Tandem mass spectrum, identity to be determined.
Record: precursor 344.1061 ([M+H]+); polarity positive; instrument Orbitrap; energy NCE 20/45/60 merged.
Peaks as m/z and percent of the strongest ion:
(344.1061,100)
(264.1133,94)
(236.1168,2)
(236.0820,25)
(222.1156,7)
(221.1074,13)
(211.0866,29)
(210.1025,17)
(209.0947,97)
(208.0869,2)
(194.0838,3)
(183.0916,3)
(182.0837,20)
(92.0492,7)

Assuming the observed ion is [M+H]+, M is 344.1061 - 1.0073 = 343.0988 Da.
Formula: C17H17N3O3S, -0.7 ppm, RDBE 11 (one of 40 candidates at 5 ppm).
Proposed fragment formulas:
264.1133 C16H14N3O+, loss of CH4O2S
236.0820 C14H10N3O+, loss of C3H8O2S
210.1025 C13H12N3+, loss of C4H6O3S
92.0492 C6H6N+, loss of C11H12N2O3S
Formula C17H17N3O3S - structure n1(-c2ccc(NC(=O)CCS(C)(=O)=O)cc2)cnc2ccccc21.
